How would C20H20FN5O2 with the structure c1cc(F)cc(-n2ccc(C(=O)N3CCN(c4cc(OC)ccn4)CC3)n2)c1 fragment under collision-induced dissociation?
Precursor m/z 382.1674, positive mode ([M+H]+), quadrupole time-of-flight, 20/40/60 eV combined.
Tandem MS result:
mz[107.0296] = 0.03, mz[108.0426] = 0.02, mz[134.0405] = 0.16, mz[141.0452] = 0.04, mz[151.0870] = 0.11, mz[160.0434] = 0.07, mz[188.0622] = 0.19, mz[189.0469] = 1.00, mz[232.0885] = 0.14, mz[339.1257] = 0.03, mz[364.1574] = 0.03, mz[382.1683] = 0.84
